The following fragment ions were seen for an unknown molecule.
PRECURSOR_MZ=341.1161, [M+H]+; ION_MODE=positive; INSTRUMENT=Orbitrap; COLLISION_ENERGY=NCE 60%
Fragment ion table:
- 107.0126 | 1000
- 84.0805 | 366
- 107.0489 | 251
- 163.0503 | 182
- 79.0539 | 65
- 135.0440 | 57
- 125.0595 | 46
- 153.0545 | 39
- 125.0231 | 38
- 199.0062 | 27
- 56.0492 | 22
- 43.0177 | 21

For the [M+H]+ case the neutral comes to 341.1161 - 1.0073 = 340.1088 Da.
40 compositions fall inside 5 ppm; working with C15H20N2O5S (-1.4 ppm; RDBE 7).
Can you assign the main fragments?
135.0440 C8H7O2+, loss of C7H14N2O3S
107.0489 C7H7O+, loss of C8H14N2O4S
107.0126 C6H3O2+, loss of C9H18N2O3S
84.0805 C5H10N+, loss of C10H11NO5S; tetrahydropyridinium (piperidine type)
79.0539 C6H7+, loss of C9H14N2O5S
Solution: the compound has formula C15H20N2O5S and SMILES CNC(=O)C1CCCCN1S(=O)(=O)c1cccc2c1OCCO2.
